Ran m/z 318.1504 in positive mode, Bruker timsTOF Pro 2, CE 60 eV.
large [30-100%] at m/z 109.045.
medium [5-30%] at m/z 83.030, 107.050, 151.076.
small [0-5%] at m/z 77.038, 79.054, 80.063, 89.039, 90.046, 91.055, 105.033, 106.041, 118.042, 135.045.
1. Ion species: [M+H]+
2. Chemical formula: C18H20FNO3
3. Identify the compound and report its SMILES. COc1ccc(CCC(=O)NCc2ccc(F)cc2)cc1OC
